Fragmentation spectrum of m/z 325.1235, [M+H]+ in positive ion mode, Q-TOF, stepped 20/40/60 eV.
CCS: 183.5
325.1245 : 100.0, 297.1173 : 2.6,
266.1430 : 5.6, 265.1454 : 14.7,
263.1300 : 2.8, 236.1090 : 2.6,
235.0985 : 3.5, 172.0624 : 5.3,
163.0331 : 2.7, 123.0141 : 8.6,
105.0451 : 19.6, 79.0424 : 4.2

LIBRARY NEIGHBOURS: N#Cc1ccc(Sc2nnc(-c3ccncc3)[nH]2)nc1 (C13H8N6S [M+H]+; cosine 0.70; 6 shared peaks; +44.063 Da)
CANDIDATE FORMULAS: C16H16N6S (+1.6 ppm), C14H18FN4O2P (+3.3 ppm), C13H22F2N2OS2 (+6.4 ppm); 59 CHNOPSFCl formulas within 10 ppm
FORMULA: C16H16N6S
SMILES: c1(Sc2nnc(-c3ccncc3)[nH]2)ncnc2c1CCCCC2
